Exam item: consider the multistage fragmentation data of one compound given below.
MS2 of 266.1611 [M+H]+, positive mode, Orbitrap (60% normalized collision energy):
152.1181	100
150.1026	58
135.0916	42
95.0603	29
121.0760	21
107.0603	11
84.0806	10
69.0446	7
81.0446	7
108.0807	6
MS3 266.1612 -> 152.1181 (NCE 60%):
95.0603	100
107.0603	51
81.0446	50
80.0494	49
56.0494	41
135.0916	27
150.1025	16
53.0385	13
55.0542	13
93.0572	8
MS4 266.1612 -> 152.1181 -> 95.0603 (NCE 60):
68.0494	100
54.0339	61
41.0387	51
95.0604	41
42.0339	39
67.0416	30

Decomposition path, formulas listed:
C12H20N5O2+ -(C4H6N2O2)-> C8H14N3+ -(C3H7N)-> C5H7N2+
formula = C12H19N5O2
smiles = CNC(=O)NCC(=O)N1CCC(c2cnc[nH]2)CC1
name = 1-{2-[4-(1H-imidazol-4-yl)piperidin-1-yl]-2-oxoethyl}-3-methylurea
